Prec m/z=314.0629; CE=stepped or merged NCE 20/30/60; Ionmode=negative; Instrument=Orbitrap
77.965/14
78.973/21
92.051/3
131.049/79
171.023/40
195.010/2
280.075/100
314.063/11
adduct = [M-H]-
formula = C12H17N3O3S2
smiles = NS(=O)(=O)c1ccc(NC(=S)NCC2CCCO2)cc1
